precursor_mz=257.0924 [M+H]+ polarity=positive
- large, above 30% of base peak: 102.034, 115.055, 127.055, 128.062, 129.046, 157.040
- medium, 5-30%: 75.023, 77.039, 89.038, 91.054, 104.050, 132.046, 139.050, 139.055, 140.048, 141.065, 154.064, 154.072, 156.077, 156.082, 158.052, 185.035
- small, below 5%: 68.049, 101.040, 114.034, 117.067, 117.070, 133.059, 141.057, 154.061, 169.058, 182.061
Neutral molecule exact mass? 256.0848
Formula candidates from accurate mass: C14H12N2O3 (+1.3 ppm), C9H15F3N2OS (-2.3 ppm), C14H12F4 (-9.3 ppm); 26 CHNOPSFCl formulas within 10 ppm
What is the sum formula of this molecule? C14H12N2O3
Which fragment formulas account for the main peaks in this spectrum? 185.035 C10H5N2O2+, 157.040 C9H5N2O+, 141.065 C6H9N2O2+, 89.038 C7H5+, 77.039 C6H5+
Proposed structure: c1ccc2oc(-c3noc(C4CCOC4)n3)cc2c1
Which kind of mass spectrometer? Bruker timsTOF Pro 2
CE: 60 eV
CCS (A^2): 154.4
